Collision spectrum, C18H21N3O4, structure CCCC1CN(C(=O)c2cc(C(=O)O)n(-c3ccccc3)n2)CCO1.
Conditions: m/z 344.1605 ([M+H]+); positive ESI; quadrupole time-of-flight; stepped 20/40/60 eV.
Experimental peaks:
77.0396 2
89.0393 3
112.1127 6
116.0502 12
142.0533 7
143.0606 4
171.0561 6
197.0358 3
215.0463 100
258.0885 20
259.0720 7
276.0985 5
344.1609 41
CCS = 184.9
